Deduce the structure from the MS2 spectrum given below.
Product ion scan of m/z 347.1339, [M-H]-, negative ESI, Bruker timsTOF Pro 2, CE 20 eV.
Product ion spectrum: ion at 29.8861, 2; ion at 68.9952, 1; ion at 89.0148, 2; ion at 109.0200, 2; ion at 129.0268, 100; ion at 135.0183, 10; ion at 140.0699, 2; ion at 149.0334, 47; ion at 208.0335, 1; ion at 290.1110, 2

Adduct [M-H]- -> M = 347.1339 + 1.0073 = 348.1412 Da
Elemental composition C14H19F3N4O3 (+0.7 ppm, RDBE 6), picked from 72 formulas within 10 ppm.
Explained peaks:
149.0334 C5H4F3N2-, loss of C9H14N2O3
135.0183 C4H2F3N2-, loss of C10H16N2O3
129.0268 C5H3F2N2-, loss of C9H15FN2O3
This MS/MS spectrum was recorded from CNC(=O)C1(COC)CCCN1C(=O)Cn1ccc(C(F)(F)F)n1, which has the formula C14H19F3N4O3.
